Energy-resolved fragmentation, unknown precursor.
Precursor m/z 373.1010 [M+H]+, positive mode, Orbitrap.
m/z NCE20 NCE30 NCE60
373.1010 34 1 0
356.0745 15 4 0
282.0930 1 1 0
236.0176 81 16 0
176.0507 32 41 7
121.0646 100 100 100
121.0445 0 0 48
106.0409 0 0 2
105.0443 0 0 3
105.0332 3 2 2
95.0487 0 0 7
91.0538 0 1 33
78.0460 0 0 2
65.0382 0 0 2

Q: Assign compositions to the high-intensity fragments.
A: 356.0745 C19H15FNO3S+; 236.0176 C11H7FNO2S+; 121.0646 C8H9O+; 91.0538 C7H7+
Q: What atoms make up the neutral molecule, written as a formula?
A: C19H17FN2O3S
Q: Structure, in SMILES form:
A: COc1cccc(CNC(=O)CSc2ncc(-c3ccc(F)cc3)o2)c1
